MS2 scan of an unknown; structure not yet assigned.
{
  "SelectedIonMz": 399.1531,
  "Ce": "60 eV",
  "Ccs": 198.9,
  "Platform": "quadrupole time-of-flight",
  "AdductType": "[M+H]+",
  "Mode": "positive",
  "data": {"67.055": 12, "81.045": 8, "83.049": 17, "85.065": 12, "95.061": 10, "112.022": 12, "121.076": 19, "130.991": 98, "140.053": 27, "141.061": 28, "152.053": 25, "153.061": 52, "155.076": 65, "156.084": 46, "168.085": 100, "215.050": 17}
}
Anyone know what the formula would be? C17H26N4O3S2. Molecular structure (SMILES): CC(C)(C)c1csc(CCNS(=O)(=O)c2cnn(C3CCOCC3)c2)n1.
